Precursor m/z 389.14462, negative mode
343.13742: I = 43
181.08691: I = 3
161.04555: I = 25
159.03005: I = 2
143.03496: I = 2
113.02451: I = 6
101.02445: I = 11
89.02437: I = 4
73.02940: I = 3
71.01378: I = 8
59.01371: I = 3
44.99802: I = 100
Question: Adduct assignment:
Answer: [M+HCOO]-
Question: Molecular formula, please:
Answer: C16H24O8
Question: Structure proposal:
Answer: COc1ccc(C(O)C(C)OC2OC(CO)C(O)C(O)C2O)cc1
Question: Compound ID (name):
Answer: (-)-erythro-Anethole glycol 2-glucoside
Question: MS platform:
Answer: Orbitrap ID-X
Question: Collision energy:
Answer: 20% (normalized)
